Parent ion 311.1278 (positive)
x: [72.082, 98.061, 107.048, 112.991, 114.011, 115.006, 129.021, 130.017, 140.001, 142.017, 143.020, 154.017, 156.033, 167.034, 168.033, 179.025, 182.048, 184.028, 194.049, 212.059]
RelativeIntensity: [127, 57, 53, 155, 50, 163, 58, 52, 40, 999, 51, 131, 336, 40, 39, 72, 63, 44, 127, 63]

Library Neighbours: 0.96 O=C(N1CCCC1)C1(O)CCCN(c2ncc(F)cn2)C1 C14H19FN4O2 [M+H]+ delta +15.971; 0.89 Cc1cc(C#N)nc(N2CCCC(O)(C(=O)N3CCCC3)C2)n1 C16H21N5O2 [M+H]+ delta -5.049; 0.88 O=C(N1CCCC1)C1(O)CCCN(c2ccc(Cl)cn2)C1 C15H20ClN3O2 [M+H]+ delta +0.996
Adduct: [M+H]+
Formula: C14H19ClN4O2
Groups: amide; alcohol; piperidine; pyrrolidine; pyrimidine; aryl chloride
Smiles: O=C(N1CCCC1)C1(O)CCCN(c2ncc(Cl)cn2)C1
Instrument: Bruker timsTOF Pro 2
Collision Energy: 60 eV
Ccs: 168.2
